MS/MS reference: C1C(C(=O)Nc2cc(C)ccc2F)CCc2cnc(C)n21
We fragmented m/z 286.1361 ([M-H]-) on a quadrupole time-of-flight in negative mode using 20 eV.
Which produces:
286.1367[100]
266.1306[98]
149.0721[19]
159.0801[10]
124.0566[9]
107.0619[7]
107.0504[4]
145.0780[4]
248.1181[3]
122.0604[2]
Ion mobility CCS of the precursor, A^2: 173.4
